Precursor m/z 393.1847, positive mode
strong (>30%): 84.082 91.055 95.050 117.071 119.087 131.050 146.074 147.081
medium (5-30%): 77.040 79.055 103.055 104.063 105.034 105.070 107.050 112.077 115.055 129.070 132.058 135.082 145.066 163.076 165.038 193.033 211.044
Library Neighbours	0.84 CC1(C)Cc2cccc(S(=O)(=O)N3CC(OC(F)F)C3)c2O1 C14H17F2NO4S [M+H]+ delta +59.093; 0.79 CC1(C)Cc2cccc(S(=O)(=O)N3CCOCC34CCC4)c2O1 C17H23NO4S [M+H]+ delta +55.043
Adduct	[M+H]+
Formula	C20H28N2O4S
Precursor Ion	C20H29N2O4S+
Smiles	CC1(C)Cc2cccc(S(=O)(=O)NC3(C(=O)NCC4CC4)CCCC3)c2O1
Instrument	Bruker timsTOF Pro 2
Collision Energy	60 eV
Ccs	191.7
